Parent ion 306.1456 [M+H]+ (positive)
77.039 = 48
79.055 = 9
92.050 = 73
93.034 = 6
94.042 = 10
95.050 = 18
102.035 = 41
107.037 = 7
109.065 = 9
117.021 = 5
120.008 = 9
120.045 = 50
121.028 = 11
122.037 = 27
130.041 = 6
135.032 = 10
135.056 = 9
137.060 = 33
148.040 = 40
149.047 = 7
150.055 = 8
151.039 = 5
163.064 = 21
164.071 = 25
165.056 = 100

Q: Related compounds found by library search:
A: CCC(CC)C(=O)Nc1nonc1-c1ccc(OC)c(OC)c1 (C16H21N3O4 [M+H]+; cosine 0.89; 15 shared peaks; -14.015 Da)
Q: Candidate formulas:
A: C15H19N3O4 (+2.5 ppm), C13H21F2N3OS (+3.2 ppm), C14H24ClNO4 (-3.5 ppm), C15H20ClN5 (-7.9 ppm); 26 CHNOPSFCl formulas within 10 ppm
Q: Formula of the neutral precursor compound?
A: C15H19N3O4
Q: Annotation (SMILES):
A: c1(-c2ccc(OC)c(OC)c2)nonc1NC(=O)CCCC
Q: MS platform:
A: Bruker timsTOF Pro 2
Q: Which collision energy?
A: 60 eV
Q: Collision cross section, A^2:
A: 173.8
